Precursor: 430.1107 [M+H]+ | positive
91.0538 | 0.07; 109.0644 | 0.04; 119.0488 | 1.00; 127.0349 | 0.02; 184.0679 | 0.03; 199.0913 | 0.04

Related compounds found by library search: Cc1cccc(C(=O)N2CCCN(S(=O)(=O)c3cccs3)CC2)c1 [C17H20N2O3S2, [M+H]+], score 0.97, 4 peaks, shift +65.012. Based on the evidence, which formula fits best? C22H20FNO5S. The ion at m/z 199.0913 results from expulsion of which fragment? C8H9NO5S. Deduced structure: c1cc(C)ccc1C(O)=C1C(=O)C(=O)N(C2CCS(=O)(=O)C2)C1c1ccccc1F. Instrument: Orbitrap ID-X. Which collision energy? NCE 60%.
